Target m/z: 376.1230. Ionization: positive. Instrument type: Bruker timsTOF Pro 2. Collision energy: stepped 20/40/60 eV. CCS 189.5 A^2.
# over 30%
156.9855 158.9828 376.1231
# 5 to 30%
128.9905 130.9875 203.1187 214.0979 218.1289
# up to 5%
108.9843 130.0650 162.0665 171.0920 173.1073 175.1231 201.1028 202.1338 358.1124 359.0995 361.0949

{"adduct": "[M+H]+", "candidate_formulas": "C19H19ClFN3O2 (+2.0 ppm), C12H22FNO11 (-5.2 ppm), C15H25Cl2F2NO3 (-5.9 ppm), C20H14FN5O2 (+6.9 ppm); 103 CHNOPSFCl formulas within 10 ppm", "formula": "C19H19ClFN3O2", "fragments": "214.0979 C12H12N3O+; 156.9855 C7H3ClFO+; 128.9905 C6H3ClF+", "rdbe": "11", "smiles": "NC(=O)c1ccc(N2CCCCC2)c(NC(=O)c2ccc(Cl)cc2F)c1", "name": "3-(4-chloro-2-fluorobenzamido)-4-(piperidin-1-yl)benzamide"}
